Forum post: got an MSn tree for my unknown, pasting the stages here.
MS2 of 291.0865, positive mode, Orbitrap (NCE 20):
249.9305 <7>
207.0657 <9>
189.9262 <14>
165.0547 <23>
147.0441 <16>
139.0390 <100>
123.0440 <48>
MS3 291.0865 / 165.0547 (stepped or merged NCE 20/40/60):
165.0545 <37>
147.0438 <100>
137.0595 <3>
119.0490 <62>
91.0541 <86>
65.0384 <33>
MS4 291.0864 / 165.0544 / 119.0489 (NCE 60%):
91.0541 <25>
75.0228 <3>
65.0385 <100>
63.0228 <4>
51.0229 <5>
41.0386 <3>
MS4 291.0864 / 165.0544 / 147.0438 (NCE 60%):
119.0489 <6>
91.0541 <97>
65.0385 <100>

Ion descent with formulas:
C15H15O6+, minus C6H6O3 gives C9H9O3+, minus CH2O2 gives C8H7O+
C15H15O6+, minus C6H6O3 gives C9H9O3+, minus H2O gives C9H7O2+
Q: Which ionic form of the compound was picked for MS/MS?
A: [M+H]+
Q: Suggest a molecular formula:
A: C15H14O6
Q: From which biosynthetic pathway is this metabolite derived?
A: Shikimates and Phenylpropanoids; Flavonoids
Q: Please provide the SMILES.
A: Oc1cc(O)c2c(c1)OC(c1ccc(O)c(O)c1)C(O)C2
